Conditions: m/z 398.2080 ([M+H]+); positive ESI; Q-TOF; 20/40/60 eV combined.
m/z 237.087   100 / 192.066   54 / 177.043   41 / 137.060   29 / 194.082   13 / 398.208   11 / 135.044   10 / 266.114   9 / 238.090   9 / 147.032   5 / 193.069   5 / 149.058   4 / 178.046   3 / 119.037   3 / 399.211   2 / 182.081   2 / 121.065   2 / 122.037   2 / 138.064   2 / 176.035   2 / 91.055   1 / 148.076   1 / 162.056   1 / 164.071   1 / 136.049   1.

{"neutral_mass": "397.2002", "candidate_formulas": "C22H27N3O4 (+1.4 ppm), C15H24F5N7 (-1.5 ppm), C15H32N3O7P (+7.4 ppm), C18H37ClNO2PS (+9.1 ppm); 71 CHNOPSFCl formulas within 10 ppm", "formula": "C22H27N3O4", "fragments": "266.114 C12H16N3O4+, 237.087 C11H13N2O4+, 194.082 C10H12NO3+, 192.066 C10H10NO3+, 147.032 C8H5NO2+, 137.060 C8H9O2+, 135.044 C8H7O2+, 119.037 C7H5NO+", "smiles": "C(N)(=O)COc1ccc(CNC(=O)N2CC(C)(C)C2c2ccccc2)cc1OC"}
